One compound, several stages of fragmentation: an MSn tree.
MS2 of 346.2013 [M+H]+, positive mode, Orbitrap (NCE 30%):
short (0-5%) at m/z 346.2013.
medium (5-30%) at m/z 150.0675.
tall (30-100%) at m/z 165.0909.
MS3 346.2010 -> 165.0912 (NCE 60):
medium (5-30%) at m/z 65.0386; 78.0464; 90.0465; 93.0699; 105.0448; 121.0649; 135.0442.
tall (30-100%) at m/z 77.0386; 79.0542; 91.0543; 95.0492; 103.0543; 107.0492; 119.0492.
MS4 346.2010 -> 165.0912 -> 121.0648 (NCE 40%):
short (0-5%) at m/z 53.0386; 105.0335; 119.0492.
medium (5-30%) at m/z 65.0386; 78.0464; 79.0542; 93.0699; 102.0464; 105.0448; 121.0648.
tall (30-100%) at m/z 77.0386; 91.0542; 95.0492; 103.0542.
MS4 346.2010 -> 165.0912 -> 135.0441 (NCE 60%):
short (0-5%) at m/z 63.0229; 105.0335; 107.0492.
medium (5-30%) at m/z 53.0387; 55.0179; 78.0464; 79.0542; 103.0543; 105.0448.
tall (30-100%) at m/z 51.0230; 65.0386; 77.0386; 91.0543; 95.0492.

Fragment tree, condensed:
C20H28NO4+ -(C10H15NO2)-> C10H13O2+ -(C2H4O)-> C8H9O+
C20H28NO4+ -(C10H15NO2)-> C10H13O2+ -(C2H6)-> C8H7O2+
Q: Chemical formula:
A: C20H27NO4
Q: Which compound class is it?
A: Benzenoids > Benzene and substituted derivatives > Methoxybenzenes
Q: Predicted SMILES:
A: COc1ccc(CCNCC(O)COc2cccc(C)c2)cc1OC
Q: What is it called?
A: Bevantolol
